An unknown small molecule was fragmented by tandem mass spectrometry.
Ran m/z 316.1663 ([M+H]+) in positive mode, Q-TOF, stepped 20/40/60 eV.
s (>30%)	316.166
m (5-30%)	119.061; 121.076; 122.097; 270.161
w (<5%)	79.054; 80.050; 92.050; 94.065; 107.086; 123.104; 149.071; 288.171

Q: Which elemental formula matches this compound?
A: C17H21N3O3
Q: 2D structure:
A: O=C(c1ccnc(C2CC2)n1)N1CC2CCCCC2(C(=O)O)C1
Q: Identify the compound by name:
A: rac-(3aR,7aR)-2-(2-cyclopropylpyrimidine-4-carbonyl)-octahydro-1H-isoindole-3a-carboxylic acid
